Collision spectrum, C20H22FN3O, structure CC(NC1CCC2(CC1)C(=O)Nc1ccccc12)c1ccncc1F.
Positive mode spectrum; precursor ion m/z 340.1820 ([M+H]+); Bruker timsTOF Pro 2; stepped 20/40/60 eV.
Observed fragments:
- ++, 5 to 30%: 124.056, 130.066, 132.045, 134.060, 146.060, 158.060, 200.107
- +++, over 30%: 340.182
